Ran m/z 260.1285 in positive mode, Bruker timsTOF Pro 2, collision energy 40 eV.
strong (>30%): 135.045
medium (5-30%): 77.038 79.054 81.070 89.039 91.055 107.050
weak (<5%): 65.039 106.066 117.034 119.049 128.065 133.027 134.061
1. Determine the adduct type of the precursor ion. [M+H]+
2. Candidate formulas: C6H19FN5O3P (+1.0 ppm), C15H17NO3 (+1.5 ppm), C10H18ClN5O (+4.8 ppm); 13 CHNOPSFCl formulas within 10 ppm
3. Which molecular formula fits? C15H17NO3
4. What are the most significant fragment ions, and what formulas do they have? 135.045 C8H7O2+, 119.049 C8H7O+, 107.050 C7H7O+, 91.055 C7H7+, 89.039 C7H5+, 81.070 C6H9+, 79.054 C6H7+, 77.038 C6H5+
5. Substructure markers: 91.055 = benzyl/tropylium, 77.038 = phenyl
6. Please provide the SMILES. O=C(O)c1cccc(CNC(=O)C2CC2C2CC2)c1
